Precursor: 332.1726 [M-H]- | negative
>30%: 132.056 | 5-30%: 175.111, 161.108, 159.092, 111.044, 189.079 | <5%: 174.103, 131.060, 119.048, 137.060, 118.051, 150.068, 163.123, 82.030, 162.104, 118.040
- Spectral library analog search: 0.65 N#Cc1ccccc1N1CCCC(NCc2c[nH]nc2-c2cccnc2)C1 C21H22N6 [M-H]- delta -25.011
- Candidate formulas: C16H23N5O3 (-0.6 ppm), C13H27ClF3N3O (+1.2 ppm), C13H24FN5O4 (-4.1 ppm), C12H27N7S2 (+8.8 ppm); 21 CHNOPSFCl formulas within 10 ppm
- Formula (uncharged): C16H23N5O3
- Give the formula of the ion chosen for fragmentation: C16H22N5O3-
- Fragment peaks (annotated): 161.108 C10H13N2-, 159.092 C10H11N2-, 132.056 C7H6N3-
- Canonical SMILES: Cc1nocc1C(=O)NC1CCCCC1Cc1nn(C)c(=O)n1C
- Instrument: Bruker timsTOF Pro 2
- Which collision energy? 60 eV
- CCS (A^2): 182.2
